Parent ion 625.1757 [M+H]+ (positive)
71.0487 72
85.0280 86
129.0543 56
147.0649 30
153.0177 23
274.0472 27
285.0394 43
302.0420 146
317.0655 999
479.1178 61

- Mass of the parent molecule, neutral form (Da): 624.1690
- State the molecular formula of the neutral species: C28H32O16
- What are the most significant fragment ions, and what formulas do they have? 479.1178 C22H23O12+; 317.0655 C16H13O7+; 302.0420 C15H10O7+; 285.0394 C15H9O6+; 129.0543 C6H9O3+; 85.0280 C4H5O2+; 71.0487 C4H7O+
- Annotated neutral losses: C6H10O4 (an anhydro-deoxyhexose) to 479.1178
- Class-specific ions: 153.0177 = flavonoid A-ring RDA ion (1,3A+)
- Classification: Phenylpropanoids and polyketides > Flavonoids > Flavonoid glycosides
- List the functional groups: phenol; alcohol; methoxy; glycoside; benzene ring
- Give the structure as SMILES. C1(O)C(O)C(C)OC(OCC2OC(Oc3c(-c4ccc(O)c(OC)c4)oc4cc(O)cc(O)c4c3=O)C(O)C(O)C2O)C1O
- Anyone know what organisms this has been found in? Calendula officinalis, Ginkgo biloba and 45 more
- Instrument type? Orbitrap ID-X
- CE: stepped or merged NCE 15/20/60
